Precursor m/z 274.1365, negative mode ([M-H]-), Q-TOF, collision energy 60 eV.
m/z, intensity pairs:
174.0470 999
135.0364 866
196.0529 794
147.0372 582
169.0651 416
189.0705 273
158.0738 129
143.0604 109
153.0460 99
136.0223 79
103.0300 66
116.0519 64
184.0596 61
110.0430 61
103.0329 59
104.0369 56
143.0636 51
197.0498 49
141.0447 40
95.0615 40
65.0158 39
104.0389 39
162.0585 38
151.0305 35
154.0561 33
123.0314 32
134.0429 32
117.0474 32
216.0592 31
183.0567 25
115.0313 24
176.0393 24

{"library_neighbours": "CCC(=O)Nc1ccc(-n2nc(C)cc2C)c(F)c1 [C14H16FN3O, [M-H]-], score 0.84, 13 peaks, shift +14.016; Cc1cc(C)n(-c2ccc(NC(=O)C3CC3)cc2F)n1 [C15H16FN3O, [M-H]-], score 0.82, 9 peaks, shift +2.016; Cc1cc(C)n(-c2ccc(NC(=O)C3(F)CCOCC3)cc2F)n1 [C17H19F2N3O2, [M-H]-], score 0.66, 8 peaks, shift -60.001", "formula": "C15H18FN3O", "fragments": "216.0592 C11H7FN3O-, 196.0529 C11H6N3O-, 153.0460 C10H5N2-, 151.0305 C10H3N2-, 136.0223 C7H3FNO-, 134.0429 C8H5FN-, 110.0430 C6H5FN-, 95.0615 C5H7N2-", "smiles": "CCCC(=O)Nc1ccc(-n2nc(C)cc2C)c(F)c1"}
